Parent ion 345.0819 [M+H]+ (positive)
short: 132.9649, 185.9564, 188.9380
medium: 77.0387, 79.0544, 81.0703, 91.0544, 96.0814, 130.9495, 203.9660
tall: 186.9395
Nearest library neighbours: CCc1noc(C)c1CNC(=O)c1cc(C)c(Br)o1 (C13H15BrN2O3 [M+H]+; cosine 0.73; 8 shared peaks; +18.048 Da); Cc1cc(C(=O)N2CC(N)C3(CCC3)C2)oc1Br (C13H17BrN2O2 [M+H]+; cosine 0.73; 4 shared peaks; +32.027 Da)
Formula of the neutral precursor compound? C14H21BrN2O3
Sum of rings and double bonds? 5
Annotated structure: Cc1cc(C(=O)NC2(CCO)CCN(C)CC2)oc1Br
Instrument: Bruker timsTOF Pro 2
CE: 60 eV
